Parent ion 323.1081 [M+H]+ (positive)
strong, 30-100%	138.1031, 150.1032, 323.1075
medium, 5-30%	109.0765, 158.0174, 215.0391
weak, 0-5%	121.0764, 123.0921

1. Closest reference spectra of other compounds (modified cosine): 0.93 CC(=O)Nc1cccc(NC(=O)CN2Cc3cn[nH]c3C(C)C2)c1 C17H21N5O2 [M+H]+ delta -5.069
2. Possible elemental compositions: C18H17F3S (+1.6 ppm), C15H16ClFN4O (+3.6 ppm), C15H24ClFS2 (+5.0 ppm), C12H20ClFN4OS (-6.9 ppm); 70 CHNOPSFCl formulas within 10 ppm
3. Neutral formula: C15H16ClFN4O
4. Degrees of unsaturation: 9
5. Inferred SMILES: CC1CN(CC(=O)Nc2ccc(Cl)c(F)c2)Cc2c[nH]nc21
6. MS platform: Bruker timsTOF Pro 2
7. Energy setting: 20 eV
